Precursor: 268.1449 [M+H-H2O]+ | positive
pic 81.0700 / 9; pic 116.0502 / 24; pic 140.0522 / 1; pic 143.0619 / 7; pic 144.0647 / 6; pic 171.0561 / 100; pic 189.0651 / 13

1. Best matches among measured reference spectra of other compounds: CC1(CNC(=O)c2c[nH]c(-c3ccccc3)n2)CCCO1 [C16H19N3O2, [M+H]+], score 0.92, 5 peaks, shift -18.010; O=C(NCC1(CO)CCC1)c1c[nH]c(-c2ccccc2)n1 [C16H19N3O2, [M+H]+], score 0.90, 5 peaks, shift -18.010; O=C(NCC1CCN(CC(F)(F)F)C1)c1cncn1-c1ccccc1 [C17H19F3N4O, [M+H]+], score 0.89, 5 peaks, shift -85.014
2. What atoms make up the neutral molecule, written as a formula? C16H19N3O2
3. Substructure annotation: amide, alcohol, benzene ring, imidazole
4. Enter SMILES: O=C(NCC1(O)CCCC1)c1c[nH]c(-c2ccccc2)n1
5. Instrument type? Bruker timsTOF Pro 2
6. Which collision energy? 40 eV
7. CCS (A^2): 175.2
